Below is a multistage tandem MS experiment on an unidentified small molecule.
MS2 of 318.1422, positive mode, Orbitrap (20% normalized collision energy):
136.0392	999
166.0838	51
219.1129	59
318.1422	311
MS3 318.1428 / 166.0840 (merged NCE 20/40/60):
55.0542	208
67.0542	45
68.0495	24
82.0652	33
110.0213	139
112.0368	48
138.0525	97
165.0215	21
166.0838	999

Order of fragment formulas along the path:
C14H19F3N3O2+, minus C7H8N2O2 gives C7H11F3N+
By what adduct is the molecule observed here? [M+H]+. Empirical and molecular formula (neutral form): C14H18F3N3O2. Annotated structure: Cn1cc(C(=O)NC2CCN(CC(F)(F)F)CC2)ccc1=O.
